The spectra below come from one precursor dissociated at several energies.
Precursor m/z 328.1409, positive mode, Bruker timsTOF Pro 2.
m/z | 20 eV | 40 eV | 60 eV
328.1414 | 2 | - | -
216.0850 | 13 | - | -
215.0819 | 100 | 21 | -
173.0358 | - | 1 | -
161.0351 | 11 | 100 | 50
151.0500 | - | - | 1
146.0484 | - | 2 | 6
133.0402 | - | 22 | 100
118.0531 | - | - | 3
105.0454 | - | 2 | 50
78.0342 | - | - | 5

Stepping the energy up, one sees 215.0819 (C12H11N2O2+) lose its lead to 133.0402 (C7H5N2O+).
Which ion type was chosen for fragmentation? [M+H]+
Assign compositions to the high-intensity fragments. 215.0819 C12H11N2O2+; 161.0351 C8H5N2O2+; 133.0402 C7H5N2O+; 105.0454 C6H5N2+
Formula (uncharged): C16H17N5O3
Proposed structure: CN(Cc1ncon1)C(=O)c1ccc2c(c1)[nH]c(=O)n2CC1CC1
